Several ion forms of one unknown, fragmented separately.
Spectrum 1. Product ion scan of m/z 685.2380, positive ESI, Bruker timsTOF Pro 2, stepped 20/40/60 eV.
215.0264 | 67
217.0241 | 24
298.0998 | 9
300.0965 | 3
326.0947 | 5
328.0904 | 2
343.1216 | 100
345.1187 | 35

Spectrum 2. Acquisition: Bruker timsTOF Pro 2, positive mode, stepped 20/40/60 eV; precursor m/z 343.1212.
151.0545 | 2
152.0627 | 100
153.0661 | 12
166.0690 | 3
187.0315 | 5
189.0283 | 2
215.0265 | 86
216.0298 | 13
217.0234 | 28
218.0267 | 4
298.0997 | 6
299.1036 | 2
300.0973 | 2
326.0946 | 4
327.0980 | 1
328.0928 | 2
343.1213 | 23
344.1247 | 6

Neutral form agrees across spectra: 342.1154 from 685.2380 as [2M+H]+; 342.1139 from 343.1212 as [M+H]+.
Q: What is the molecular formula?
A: C19H19ClN2O2
Q: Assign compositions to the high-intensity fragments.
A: from the [2M+H]+ precursor, 343.1216 C19H20ClN2O2+; 326.0947 C19H17ClNO2+; 298.0998 C18H17ClNO+; 215.0264 C13H8ClO+
Q: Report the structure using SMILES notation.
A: NC(=O)C1CCN(C(=O)c2cc(-c3ccccc3)ccc2Cl)CC1
